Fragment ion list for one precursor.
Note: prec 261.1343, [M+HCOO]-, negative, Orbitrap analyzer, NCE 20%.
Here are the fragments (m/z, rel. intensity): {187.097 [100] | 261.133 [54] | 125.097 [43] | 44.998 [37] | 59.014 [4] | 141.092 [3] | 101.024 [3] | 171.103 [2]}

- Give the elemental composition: C11H20O4
- Any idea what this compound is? 3-(1-hydroxyhexyl)-5-(hydroxymethyl)oxolan-2-one
- SMILES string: C1(C(O)CCCCC)CC(CO)OC1=O
